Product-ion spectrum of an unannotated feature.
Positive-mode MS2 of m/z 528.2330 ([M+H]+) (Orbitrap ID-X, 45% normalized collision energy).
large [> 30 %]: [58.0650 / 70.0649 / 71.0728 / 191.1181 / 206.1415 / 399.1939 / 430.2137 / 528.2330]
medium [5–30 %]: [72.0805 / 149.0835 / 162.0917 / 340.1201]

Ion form [M+H]+; neutral M computed as 528.2330 - 1.0073 = 527.2257.
Mass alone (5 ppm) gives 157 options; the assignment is C26H28F3N7O2, error +0.1 ppm, RDBE 15.
With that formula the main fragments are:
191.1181 C11H15N2O+, loss of C15H14F3N5O
162.0917 C10H12NO+, loss of C16H17F3N6O
72.0805 C4H10N+, loss of C22H19F3N6O2
71.0728 C4H9N+, loss of C22H20F3N6O2
70.0649 C4H8N+, loss of C22H21F3N6O2
58.0650 C3H8N+, loss of C23H21F3N6O2
On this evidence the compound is DCLK1-IN-1 (C26H28F3N7O2), SMILES COc1cc(N2CCN(C)CC2)ccc1Nc1ncc2c(n1)N(C)c1ccccc1C(=O)N2CC(F)(F)F.
